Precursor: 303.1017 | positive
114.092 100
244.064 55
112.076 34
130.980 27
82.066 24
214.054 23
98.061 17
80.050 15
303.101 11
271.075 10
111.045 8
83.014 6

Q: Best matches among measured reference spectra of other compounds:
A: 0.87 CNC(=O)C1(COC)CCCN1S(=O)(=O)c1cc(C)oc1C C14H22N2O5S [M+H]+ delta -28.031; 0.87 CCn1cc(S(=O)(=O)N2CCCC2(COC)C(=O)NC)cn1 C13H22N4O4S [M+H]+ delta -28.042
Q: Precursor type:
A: [M+H]+
Q: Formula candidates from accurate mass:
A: C12H18N2O5S (+2.6 ppm), C14H20Cl2N2O (-2.8 ppm), C9H17ClF2N4O3 (-4.3 ppm), C10H15ClF4N4 (+7.6 ppm), C18H13F3O (+8.5 ppm); 56 CHNOPSFCl formulas within 10 ppm
Q: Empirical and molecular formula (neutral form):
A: C12H18N2O5S
Q: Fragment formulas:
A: 244.064 C10H14NO4S+; 130.980 C4H3O3S+; 114.092 C6H12NO+; 112.076 C6H10NO+; 82.066 C5H8N+
Q: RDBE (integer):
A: 5
Q: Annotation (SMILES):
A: CNC(=O)C1(COC)CCCN1S(=O)(=O)c1ccoc1
Q: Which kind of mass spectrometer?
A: Bruker timsTOF Pro 2
Q: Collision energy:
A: 20/40/60 eV combined
Q: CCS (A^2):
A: 159.8
